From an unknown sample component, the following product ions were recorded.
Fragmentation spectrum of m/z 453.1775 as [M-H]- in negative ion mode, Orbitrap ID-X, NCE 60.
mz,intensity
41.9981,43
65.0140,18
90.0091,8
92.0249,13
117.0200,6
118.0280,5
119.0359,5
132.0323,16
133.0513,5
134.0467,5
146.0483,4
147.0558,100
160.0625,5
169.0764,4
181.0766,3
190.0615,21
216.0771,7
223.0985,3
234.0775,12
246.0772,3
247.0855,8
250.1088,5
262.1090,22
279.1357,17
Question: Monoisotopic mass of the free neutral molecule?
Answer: 454.1866
Question: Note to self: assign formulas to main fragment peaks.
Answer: 279.1357 C15H15N6-, 262.1090 C15H12N5-, 190.0615 C9H8N3O2-, 147.0558 C8H7N2O-, 41.9981 CNO-
Question: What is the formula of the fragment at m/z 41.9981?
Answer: CNO-
Question: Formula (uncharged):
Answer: C24H22N8O2
Question: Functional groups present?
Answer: amide; aniline nitrogen; benzene ring; imidazole; pyrazole; pyrimidine
Question: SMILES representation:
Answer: Cn1c(=O)[nH]c2ccc(C(=O)NCCC3CN(c4ncnc5[nH]ncc45)c4ccccc43)cc21
